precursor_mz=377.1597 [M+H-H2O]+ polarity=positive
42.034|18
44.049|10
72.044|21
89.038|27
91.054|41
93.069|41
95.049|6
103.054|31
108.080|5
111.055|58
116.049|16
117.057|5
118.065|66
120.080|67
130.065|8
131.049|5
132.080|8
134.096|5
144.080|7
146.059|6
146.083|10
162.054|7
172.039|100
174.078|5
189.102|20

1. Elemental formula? C21H22N4O4
2. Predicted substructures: amide; alcohol; benzene ring; piperidine; pyrazole
3. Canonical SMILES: C1CC2(CCN1C(=O)c1ccc(-c3cnco3)cc1)CC(O)c1nn(C)cc1O2
4. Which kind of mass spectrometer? Orbitrap ID-X
5. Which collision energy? 60% (normalized)
